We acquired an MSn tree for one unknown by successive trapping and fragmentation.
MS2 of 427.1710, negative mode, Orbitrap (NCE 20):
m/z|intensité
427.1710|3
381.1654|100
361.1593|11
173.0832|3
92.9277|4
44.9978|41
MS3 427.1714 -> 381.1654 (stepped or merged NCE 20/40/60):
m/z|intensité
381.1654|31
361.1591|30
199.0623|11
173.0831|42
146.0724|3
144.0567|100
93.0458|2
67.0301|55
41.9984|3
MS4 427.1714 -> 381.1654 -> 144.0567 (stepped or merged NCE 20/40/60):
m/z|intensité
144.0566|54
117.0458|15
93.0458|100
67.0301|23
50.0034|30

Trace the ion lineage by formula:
C18H22F3N6O3- -(CH2O2)-> C17H20F3N6O- -(C9H14F3N3O)-> C8H6N3-
Adduct: [M+HCOO]-
Formula: C17H21F3N6O
Smiles: O=C(NCc1ccnc(-n2ccnc2)c1)NCC1CCN(CC(F)(F)F)C1
